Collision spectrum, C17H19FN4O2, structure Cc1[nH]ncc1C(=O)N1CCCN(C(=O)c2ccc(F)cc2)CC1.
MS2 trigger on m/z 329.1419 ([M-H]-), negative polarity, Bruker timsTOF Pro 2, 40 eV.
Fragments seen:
+++, >30%:
138.035, 95.030 [C6H4F-]
++, 5-30%:
221.106 [C10H13N4O2-], 329.145, 221.110 [C12H14FN2O-], 164.053 [C9H7FNO-], 109.042, 221.119, 221.116
+, <5%:
97.041 [C4H5N2O-]
